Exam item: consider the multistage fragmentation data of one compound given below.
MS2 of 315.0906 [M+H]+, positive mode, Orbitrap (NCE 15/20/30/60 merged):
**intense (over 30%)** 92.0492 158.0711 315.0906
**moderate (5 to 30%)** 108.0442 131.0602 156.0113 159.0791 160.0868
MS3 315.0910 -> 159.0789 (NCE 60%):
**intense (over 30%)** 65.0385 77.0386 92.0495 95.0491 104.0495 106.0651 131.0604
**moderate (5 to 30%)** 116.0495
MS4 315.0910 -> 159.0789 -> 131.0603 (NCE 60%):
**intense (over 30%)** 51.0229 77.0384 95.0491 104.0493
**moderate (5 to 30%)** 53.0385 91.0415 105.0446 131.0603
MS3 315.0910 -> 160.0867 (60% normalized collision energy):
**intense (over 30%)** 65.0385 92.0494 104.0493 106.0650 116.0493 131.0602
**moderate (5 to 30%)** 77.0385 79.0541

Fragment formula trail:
C15H15N4O2S+ -(C6H6NO2S)-> C9H9N3+ -(CH2N)-> C8H7N2+
C15H15N4O2S+ -(C6H5NO2S)-> C9H10N3+
1. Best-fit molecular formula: C15H14N4O2S
2. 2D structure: n1(-c2ccccc2)nccc1NS(=O)(=O)c1ccc(N)cc1
3. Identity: sulfaphenazole
